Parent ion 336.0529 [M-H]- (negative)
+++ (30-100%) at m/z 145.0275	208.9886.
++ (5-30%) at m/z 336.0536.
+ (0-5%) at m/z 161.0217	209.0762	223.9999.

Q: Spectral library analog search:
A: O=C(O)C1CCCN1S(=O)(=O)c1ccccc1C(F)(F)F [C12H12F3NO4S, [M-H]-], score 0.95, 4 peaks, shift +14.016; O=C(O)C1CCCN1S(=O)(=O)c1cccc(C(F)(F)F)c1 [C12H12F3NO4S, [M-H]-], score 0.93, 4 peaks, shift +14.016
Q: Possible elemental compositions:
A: C13H14F3NO4S (+1.8 ppm), C19H15NOS2 (+2.0 ppm), C16H8FN5O3 (-2.8 ppm), C15H15NO6S (-5.4 ppm); 94 CHNOPSFCl formulas within 10 ppm
Q: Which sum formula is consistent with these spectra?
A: C13H14F3NO4S
Q: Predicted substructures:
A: carboxylic acid; sulfonamide; benzene ring; pyrrolidine; trifluoromethyl
Q: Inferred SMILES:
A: CC1(C(=O)O)CCCN1S(=O)(=O)c1ccccc1C(F)(F)F
Q: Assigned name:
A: 2-methyl-1-[2-(trifluoromethyl)benzenesulfonyl]pyrrolidine-2-carboxylic acid
Q: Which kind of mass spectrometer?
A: Bruker timsTOF Pro 2
Q: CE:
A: 20 eV
Q: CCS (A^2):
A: 164.4
